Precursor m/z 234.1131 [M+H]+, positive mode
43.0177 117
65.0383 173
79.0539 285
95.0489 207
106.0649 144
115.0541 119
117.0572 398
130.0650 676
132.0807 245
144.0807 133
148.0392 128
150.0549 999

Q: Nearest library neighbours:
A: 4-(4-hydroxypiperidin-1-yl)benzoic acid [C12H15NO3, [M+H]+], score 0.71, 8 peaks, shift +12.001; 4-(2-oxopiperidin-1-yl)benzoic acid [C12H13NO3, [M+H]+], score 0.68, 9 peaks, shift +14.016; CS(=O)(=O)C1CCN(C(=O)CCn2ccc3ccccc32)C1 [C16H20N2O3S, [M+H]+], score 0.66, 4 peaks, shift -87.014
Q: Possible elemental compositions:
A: C10H16FNO4 (-2.2 ppm), C13H15NO3 (+2.7 ppm), C11H17F2NS (+3.6 ppm); 4 CHNOPSFCl formulas within 5 ppm
Q: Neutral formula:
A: C13H15NO3
Q: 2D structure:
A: O=C(O)c1ccc(N2CC3CCC(C2)O3)cc1
Q: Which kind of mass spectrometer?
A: Orbitrap ID-X
Q: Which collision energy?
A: 60% (normalized)
